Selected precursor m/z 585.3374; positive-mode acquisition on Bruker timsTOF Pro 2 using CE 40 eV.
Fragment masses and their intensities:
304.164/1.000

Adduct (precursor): [2M+Na]+. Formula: C14H23N3O3. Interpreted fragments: 304.164 C14H23N3NaO3+.
